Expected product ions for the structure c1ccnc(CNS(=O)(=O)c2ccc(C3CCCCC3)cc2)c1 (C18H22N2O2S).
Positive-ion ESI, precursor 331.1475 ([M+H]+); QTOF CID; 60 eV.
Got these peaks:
77.0399;80 | 79.0557;75 | 80.0508;71 | 81.0710;45 | 91.0555;999 | 92.0520;287 | 103.0553;36 | 105.0461;24 | 105.0710;150 | 107.0615;141 | 115.0552;181 | 117.0709;228 | 128.0627;22 | 129.0706;102 | 131.0867;94 | 137.0181;43
